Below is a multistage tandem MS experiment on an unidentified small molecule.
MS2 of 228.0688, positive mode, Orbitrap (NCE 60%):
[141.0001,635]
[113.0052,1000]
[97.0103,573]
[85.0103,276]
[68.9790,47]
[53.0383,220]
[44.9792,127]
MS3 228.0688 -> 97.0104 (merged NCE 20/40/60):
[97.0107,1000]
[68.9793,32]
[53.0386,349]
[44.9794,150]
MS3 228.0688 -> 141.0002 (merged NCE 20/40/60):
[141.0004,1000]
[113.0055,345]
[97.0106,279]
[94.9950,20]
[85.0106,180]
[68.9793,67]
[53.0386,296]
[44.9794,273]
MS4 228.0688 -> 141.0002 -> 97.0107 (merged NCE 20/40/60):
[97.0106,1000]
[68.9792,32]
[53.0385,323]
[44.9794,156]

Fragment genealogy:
C10H14NO3S+ -(C5H9NO3)-> C5H5S+
C10H14NO3S+ -(C4H9NO)-> C6H5O2S+ -(CO2)-> C5H5S+
1. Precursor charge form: [M+H]+
2. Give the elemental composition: C10H13NO3S
3. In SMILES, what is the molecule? O=C(O)c1ccc(CN2CCOCC2)s1
